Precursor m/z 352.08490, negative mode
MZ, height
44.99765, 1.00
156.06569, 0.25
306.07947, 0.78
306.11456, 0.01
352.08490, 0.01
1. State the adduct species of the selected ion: [M+HCOO]-
2. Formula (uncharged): C15H17NO4S
3. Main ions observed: 306.07947 C15H16NO4S-
4. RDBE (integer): 8
5. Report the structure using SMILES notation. O=C(NCC(O)c1ccc(-c2cccs2)o1)C1CCOC1
6. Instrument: Orbitrap ID-X
7. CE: NCE 15%
